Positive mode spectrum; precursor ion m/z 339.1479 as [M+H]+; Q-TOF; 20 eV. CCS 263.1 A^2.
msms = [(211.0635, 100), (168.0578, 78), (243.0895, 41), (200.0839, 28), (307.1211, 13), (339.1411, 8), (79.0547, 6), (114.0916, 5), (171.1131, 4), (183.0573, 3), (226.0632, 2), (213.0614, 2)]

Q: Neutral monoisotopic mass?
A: 338.1397
Q: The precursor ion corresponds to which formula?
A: C17H24ClN2O3+
Q: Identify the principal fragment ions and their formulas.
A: 307.1211 C16H20ClN2O2+, 243.0895 C11H16ClN2O2+, 211.0635 C10H12ClN2O+, 200.0839 C10H15ClNO+, 171.1131 C8H15N2O2+, 168.0578 C9H11ClN+, 114.0916 C6H12NO+, 79.0547 C6H7+
Q: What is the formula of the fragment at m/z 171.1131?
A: C8H15N2O2+
Q: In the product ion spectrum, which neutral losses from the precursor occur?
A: CH4O (methanol) to 307.1211
Q: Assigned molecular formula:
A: C17H23ClN2O3
Q: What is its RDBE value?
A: 7
Q: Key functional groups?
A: alcohol; methoxy; urea; benzene ring; aryl chloride
Q: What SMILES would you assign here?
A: COC(c1ccccc1Cl)C(C)NC(=O)NC1C=CC(CO)C1
